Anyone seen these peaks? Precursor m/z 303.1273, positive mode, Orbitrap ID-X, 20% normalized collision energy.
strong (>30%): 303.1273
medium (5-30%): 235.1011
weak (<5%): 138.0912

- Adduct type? [M+H]+
- Candidate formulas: C11H23FO6S (+0.3 ppm), C15H18N4OS (-0.4 ppm), C12H24F2O2S2 (+4.8 ppm); 21 CHNOPSFCl formulas within 5 ppm
- Identify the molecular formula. C15H18N4OS
- Exercise: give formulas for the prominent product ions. 235.1011 C11H15N4S+
- Which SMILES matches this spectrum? Cc1csc2c(N3CCN(C(=O)C4CC4)CC3)ncnc12
